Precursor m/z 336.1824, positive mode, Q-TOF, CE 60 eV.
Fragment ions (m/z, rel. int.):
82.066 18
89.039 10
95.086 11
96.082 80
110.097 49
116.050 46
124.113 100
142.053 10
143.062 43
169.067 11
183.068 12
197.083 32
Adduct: [M+H]+. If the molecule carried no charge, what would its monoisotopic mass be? 335.1746. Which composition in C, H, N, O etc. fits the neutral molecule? C19H21N5O. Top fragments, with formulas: 197.083 C11H9N4+; 143.062 C9H7N2+; 124.113 C8H14N+; 110.097 C7H12N+; 96.082 C6H10N+. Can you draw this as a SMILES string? N12CCCC(c3nc(-c4ccc(-c5cc[nH]n5)cc4)no3)(CCC1)C2.
